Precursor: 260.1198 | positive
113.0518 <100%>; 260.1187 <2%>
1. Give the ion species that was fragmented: [M+H]+
2. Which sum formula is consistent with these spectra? C14H14FN3O
3. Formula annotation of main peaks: 113.0518 C5H6FN2+
4. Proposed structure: CC(NC(=O)Nc1ccncc1F)c1ccccc1
5. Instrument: Bruker timsTOF Pro 2
6. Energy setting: 20 eV
7. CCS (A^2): 160.0
